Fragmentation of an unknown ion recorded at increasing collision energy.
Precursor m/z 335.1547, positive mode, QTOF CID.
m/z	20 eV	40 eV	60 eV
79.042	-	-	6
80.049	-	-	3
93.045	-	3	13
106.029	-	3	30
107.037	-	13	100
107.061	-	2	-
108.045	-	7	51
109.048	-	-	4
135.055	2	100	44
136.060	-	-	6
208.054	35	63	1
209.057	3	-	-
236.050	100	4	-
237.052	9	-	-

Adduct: [M+H]+
Fragments: 236.050 C10H10N3O2S+; 208.054 C9H10N3OS+; 108.045 C6H6NO+
Formula: C16H22N4O2S
Smiles: Cc1occc1-c1nnc(SCC(=O)N2CCC(C)CC2)n1C
